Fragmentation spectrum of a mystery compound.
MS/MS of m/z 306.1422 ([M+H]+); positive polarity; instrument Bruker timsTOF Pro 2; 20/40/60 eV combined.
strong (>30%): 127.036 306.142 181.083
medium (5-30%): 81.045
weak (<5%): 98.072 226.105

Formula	C16H17F2N3O
Smiles	C1CCC(C(=O)NCc2ncc[nH]2)(c2ccc(F)cc2F)C1
Name	1-(2,4-difluorophenyl)-N-[(1H-imidazol-2-yl)methyl]cyclopentane-1-carboxamide
